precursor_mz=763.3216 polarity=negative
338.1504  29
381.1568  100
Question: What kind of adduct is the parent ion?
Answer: [2M-H]-
Question: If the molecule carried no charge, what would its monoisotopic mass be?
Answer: 382.1641
Question: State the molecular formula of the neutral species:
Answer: C20H22N4O4
Question: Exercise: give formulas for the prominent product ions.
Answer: 381.1568 C20H21N4O4-; 338.1504 C19H20N3O3-
Question: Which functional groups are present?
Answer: carboxylic acid, amide, benzene ring, pyrrolidine, pyrazole
Question: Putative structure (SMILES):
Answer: NC(=O)c1cc(C(=O)N2C(C(=O)O)CC3CCCCC32)nn1-c1ccccc1
Question: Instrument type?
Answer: Bruker timsTOF Pro 2
Question: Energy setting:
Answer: 40 eV
Question: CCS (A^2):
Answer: 259.1
